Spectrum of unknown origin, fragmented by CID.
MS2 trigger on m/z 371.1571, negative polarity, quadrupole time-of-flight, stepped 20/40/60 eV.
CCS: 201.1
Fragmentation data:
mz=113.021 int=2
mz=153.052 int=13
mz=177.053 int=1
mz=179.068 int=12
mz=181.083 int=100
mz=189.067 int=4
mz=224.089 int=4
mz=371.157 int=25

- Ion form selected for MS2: [M-H]-
- Identify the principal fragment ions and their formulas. 224.089 C12H12F2NO-, 189.067 C10H9N2O2-, 181.083 C11H11F2-, 179.068 C11H9F2-, 153.052 C9H7F2-
- Label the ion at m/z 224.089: C12H12F2NO-
- What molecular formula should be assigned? C21H22F2N2O2
- How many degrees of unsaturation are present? 11
- Tentative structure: CC(=O)Nc1ccc(CNC(=O)C2(c3cc(F)cc(F)c3)CCCC2)cc1
